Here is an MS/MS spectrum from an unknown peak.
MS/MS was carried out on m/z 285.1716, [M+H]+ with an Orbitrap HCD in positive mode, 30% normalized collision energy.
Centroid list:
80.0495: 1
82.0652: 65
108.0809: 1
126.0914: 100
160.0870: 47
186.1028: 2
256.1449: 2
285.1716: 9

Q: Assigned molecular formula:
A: C16H20N4O
Q: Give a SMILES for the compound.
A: C1CNCC1CCC(=O)Nc1ccc(-n2cccn2)cc1
